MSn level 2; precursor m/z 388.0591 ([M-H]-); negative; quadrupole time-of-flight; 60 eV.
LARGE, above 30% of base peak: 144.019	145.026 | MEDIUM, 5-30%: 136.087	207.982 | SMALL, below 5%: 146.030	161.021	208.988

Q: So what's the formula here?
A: C15H14F3N3O4S
Q: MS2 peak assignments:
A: 145.026 C7H4F3-, 136.087 C7H10N3-
Q: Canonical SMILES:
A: FC(F)(F)c1cc(S(=O)(=O)Nc2cc3n(n2)CCCC3)ccc1C(=O)O
